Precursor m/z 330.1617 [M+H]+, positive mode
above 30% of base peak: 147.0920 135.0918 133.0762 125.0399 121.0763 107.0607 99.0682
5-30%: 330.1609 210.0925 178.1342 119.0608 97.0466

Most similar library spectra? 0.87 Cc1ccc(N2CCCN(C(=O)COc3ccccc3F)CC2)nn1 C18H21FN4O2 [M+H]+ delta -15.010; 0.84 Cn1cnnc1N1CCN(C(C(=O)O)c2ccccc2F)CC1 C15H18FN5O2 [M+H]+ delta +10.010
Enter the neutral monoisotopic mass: 329.1540
Give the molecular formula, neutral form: C18H20FN3O2
Please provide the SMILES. O=C(COc1cccc(F)c1)N1CCCN(c2ccccn2)CC1
What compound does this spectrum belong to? 2-(3-fluorophenoxy)-1-[4-(pyridin-2-yl)-1,4-diazepan-1-yl]ethan-1-one
Instrument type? Bruker timsTOF Pro 2
Collision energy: 40 eV
CCS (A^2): 166.7
